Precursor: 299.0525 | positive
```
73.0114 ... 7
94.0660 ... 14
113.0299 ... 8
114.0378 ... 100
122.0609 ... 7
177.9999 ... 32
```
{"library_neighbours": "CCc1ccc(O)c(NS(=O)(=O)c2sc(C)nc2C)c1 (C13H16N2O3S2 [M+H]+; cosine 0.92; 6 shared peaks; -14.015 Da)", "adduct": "[M+H]+", "candidate_formulas": "C10H8F2N6OS (+1.3 ppm), C12H14N2O3S2 (+2.1 ppm), C8H15Cl2F3N2O2 (-3.5 ppm), C15H5F3N4 (-4.7 ppm); 64 CHNOPSFCl formulas within 10 ppm", "formula": "C12H14N2O3S2", "smiles": "Cc1nc(C)c(S(=O)(=O)Nc2c(C)cccc2O)s1", "instrument": "Bruker timsTOF Pro 2", "collision_energy": "40 eV", "ccs": "161.3"}
